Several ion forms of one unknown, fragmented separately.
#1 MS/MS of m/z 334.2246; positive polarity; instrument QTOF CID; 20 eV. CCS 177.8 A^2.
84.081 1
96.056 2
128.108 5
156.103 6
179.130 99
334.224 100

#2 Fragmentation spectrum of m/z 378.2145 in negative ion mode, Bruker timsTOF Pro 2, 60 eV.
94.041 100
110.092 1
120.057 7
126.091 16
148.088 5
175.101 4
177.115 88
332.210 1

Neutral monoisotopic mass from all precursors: 333.2173 from 334.2246 as [M+H]+; 333.2163 from 378.2145 as [M+HCOO]-.
1. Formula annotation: C17H27N5O2
2. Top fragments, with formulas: from the [M+HCOO]- precursor, 177.115 C9H13N4-, 148.088 C8H10N3-, 126.091 C7H12NO-, 120.057 C6H6N3-, 94.041 C4H4N3-
3. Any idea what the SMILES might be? c1(NC2CCN(C(=O)C(C)NC(=O)C(C)(C)C)CC2)cccnn1
